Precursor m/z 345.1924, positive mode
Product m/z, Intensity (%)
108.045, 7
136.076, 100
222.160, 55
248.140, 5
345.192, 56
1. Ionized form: [M+H]+
2. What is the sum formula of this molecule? C18H24N4O3
3. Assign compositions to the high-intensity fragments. 248.140 C13H18N3O2+; 222.160 C12H20N3O+; 136.076 C8H10NO+; 108.045 C6H6NO+
4. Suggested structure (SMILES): CCOc1ccc(CN2CCC(NC(=O)NCc3ccco3)C2)cn1
5. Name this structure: 3-{1-[(6-ETHOXYPYRIDIN-3-YL)METHYL]PYRROLIDIN-3-YL}-1-[(FURAN-2-YL)METHYL]UREA
6. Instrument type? Orbitrap ID-X
7. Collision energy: 20% (normalized)
